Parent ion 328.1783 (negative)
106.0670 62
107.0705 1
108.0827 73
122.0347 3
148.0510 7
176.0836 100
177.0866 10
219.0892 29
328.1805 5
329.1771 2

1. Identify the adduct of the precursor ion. [M-H]-
2. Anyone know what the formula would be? C17H23N5O2
3. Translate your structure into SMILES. N#CC1(C(=O)NC2CCCN(c3ncc[nH]c3=O)C2)CCCCC1
4. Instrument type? Bruker timsTOF Pro 2
5. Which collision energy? 40 eV
6. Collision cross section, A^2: 179.2
